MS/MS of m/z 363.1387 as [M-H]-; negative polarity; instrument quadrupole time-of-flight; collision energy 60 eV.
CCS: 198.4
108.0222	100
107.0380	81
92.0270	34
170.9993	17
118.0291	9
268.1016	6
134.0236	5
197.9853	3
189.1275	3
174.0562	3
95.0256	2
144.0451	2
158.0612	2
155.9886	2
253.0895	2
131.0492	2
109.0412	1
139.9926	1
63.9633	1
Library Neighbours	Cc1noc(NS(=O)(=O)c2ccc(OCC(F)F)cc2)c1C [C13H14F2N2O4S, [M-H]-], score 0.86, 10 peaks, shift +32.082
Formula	C18H24N2O4S
Fragments	268.1016 C13H18NO3S-, 170.9993 C6H5NO3S-, 92.0270 C6H4O-
Smiles	Cc1noc(NS(=O)(=O)c2ccc(OCC3CCCCC3)cc2)c1C
